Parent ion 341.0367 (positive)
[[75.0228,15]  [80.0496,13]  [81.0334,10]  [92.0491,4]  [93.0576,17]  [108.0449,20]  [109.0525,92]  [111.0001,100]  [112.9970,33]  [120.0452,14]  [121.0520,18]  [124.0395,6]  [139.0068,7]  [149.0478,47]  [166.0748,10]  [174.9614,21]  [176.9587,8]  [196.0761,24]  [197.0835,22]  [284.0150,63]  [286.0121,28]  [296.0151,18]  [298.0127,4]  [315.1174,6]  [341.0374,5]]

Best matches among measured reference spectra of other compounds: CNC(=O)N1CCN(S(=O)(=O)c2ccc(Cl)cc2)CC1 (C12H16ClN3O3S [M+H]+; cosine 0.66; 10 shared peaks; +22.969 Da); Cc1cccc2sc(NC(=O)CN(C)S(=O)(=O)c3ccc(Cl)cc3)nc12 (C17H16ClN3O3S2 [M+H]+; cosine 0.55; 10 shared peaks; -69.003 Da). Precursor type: [M+H]+. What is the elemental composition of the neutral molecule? C14H13ClN2O4S. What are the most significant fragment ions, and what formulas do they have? 296.0151 C13H11ClNO3S+; 284.0150 C12H11ClNO3S+; 174.9614 C6H4ClO2S+; 120.0452 C7H6NO+; 111.0001 C6H4Cl+; 108.0449 C6H6NO+; 93.0576 C6H7N+; 75.0228 C6H3+. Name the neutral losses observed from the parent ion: CH3NO (formamide (or NH3 + CO)) to 296.0151. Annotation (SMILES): NC(=O)COc1cccc(NS(=O)(=O)c2ccc(Cl)cc2)c1. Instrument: Bruker timsTOF Pro 2. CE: stepped 20/40/60 eV. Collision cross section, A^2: 176.4.
